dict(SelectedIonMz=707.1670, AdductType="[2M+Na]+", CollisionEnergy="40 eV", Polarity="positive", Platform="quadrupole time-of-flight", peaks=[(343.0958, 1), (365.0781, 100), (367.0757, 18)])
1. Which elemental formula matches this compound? C17H15ClN4O2
